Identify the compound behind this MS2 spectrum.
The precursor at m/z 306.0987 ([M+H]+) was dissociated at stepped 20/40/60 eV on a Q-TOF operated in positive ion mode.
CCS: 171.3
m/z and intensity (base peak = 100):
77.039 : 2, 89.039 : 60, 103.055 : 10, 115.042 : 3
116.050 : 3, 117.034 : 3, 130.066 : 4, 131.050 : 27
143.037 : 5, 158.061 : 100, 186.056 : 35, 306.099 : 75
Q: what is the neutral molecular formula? C16H11N5O2. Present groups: benzene ring; pyridine. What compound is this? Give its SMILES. Cn1c(-c2nc(-c3cnccn3)no2)cc2ccccc2c1=O.
